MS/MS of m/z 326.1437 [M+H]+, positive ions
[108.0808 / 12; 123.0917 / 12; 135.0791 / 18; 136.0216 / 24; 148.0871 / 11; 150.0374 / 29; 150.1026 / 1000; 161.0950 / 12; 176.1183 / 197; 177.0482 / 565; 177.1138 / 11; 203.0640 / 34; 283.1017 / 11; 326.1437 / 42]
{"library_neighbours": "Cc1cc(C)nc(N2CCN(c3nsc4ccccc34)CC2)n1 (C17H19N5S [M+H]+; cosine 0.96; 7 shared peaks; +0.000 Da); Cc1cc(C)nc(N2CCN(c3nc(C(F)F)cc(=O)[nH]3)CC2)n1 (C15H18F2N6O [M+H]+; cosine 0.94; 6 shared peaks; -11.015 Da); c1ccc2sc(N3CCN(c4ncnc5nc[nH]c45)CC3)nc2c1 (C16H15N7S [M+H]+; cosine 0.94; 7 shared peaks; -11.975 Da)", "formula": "C17H19N5S", "fragments": "177.0482 C9H9N2S+, 176.1183 C10H14N3+, 150.1026 C8H12N3+", "groups": "benzene ring; piperazine; thiazole; pyrimidine", "smiles": "CCc1cnc(N2CCN(c3nc4ccccc4s3)CC2)nc1", "instrument": "Orbitrap ID-X", "collision_energy": "45% (normalized)"}
